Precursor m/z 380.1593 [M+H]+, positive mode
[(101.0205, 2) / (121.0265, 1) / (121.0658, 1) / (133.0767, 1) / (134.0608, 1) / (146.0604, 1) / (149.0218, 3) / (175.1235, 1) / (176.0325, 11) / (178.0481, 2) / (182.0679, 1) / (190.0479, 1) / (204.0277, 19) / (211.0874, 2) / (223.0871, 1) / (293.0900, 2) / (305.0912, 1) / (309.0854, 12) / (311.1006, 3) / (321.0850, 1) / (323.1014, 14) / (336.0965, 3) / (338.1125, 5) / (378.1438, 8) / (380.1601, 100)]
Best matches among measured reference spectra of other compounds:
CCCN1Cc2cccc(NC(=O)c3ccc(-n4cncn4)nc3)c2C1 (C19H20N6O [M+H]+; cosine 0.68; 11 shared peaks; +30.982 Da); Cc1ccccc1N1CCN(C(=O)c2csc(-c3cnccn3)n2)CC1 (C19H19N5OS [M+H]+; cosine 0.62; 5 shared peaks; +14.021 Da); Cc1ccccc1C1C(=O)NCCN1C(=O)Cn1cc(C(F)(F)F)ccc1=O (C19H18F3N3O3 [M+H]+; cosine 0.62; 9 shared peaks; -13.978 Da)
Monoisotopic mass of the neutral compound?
379.1508
Give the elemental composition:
C19H20F3N3O2
Composition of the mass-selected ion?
C19H21F3N3O2+
Assigned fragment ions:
338.1125 C16H15F3N3O2+, 323.1014 C16H14F3N2O2+, 309.0854 C15H12F3N2O2+, 204.0277 C8H5F3NO2+, 176.0325 C7H5F3NO+
Annotation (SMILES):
CCCN1Cc2cccc(NC(=O)c3ccnc(OCC(F)(F)F)c3)c2C1
Identified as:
N-(2-propyl-2,3-dihydro-1H-isoindol-4-yl)-2-(2,2,2-trifluoroethoxy)pyridine-4-carboxamide
Instrument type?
Bruker timsTOF Pro 2
Energy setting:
stepped 20/40/60 eV
CCS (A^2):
198.3
